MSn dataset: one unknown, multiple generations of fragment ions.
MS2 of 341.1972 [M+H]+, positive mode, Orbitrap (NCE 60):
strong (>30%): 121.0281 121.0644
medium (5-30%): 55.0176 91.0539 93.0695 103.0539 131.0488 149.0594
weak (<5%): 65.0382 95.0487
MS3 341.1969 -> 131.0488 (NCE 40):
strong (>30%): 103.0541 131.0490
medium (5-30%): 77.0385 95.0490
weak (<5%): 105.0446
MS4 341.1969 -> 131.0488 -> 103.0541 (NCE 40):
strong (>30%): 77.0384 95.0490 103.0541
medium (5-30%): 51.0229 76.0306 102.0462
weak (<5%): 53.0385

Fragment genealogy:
C19H25N4O2+ -(C10H18N4O)-> C9H7O+ -(CO)-> C8H7+
What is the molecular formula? C19H24N4O2. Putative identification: 4-(5-CYCLOPROPYL-4H-1,2,4-TRIAZOL-3-YL)-1-(2-ETHOXYBENZOYL)PIPERIDINE. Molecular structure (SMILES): CCOc1ccccc1C(=O)N1CCC(c2nc(C3CC3)n[nH]2)CC1.
